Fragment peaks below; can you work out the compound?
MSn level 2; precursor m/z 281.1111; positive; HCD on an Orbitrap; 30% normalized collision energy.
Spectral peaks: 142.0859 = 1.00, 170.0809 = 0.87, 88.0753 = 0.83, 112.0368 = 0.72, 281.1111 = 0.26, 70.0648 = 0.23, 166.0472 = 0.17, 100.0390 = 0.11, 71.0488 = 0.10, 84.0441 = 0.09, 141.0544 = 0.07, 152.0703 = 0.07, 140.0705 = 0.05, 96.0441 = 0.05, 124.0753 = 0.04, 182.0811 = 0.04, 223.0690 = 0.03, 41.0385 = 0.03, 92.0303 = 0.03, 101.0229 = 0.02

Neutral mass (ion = [M+H]+): 281.1111 - 1.0073 = 280.1038 Da.
14 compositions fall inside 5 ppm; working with C11H15F3N2O3 (+1.2 ppm; RDBE 4).
Fragments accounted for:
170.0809 C8H12NO3+, loss of C3H4F3N
142.0859 C7H12NO2+, loss of C4H4F3NO
112.0368 C3H5F3N+, loss of C8H11NO3
88.0753 C4H10NO+, loss of C7H6F3NO2
70.0648 C4H8N+, loss of C7H8F3NO3; pyrrolinium (proline/pyrrolidine immonium)
Substructures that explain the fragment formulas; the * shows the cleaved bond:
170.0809 *C(=O)CC(*)C(=O)N1CC(CO)C1
112.0368 *CN(*)CC(F)(F)F
88.0753 *N1CC(CO)C1
70.0648 *CC1CN(*)C1
Formula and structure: C11H15F3N2O3; O=C1CC(C(=O)N2CC(CO)C2)CN1CC(F)(F)F
